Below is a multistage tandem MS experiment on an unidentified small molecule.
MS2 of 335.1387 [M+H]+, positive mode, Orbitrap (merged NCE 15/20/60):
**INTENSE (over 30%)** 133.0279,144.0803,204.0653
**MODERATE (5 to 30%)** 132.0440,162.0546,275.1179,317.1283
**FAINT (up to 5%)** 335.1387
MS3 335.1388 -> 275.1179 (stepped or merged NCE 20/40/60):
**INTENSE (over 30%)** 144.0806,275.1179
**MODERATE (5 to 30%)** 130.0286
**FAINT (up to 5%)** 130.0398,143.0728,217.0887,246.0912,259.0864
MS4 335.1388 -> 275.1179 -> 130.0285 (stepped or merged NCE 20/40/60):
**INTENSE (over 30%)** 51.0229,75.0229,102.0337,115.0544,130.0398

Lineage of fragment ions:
C20H19N2O3+ -(C2H4O2)-> C18H15N2O+ -(C10H11N)-> C8H4NO+
Which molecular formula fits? C20H18N2O3
Give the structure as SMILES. Cc1[nH]c2ccccc2c1C1c2ccccc2C(=O)N1CCC(=O)O
